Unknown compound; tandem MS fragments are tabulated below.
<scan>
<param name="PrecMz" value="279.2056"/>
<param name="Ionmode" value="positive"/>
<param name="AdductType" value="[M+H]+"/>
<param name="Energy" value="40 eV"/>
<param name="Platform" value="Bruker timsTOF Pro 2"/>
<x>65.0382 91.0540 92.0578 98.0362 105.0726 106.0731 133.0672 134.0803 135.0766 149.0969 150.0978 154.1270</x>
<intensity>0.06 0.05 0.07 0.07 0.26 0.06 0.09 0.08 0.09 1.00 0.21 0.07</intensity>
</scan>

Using [M+H]+, the arithmetic 279.2056 - 1.0073 gives 278.1983 Da for M.
Candidates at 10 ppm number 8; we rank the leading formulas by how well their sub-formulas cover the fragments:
C16H26N2O2 -4.0 ppm, 79%
C9H23FN8O +1.6 ppm, 78%
C12H22N8 +5.7 ppm, 72%
Tie-break: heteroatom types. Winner C16H26N2O2 (-4.0 ppm, RDBE 5); runner-up C9H23FN8O needs more element kinds.
Interpretation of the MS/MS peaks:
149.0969 C10H13O+, loss of C6H14N2O
133.0672 C9H9O+, loss of C7H18N2O
105.0726 C8H9+, loss of C8H18N2O2
91.0540 C7H7+, loss of C9H20N2O2; benzyl/tropylium
65.0382 C5H5+, loss of C11H22N2O2
Rough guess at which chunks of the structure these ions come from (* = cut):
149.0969 *Cc1cc(C)c(OC)c(C)c1
133.0672 *c1cc(C)c(OC)c(C)c1
105.0726 *c1cc(C)c(*)c(C)c1
Output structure c1(OC)c(C)cc(CN(C)C(=O)C(N)C(C)C)cc1C, formula C16H26N2O2.
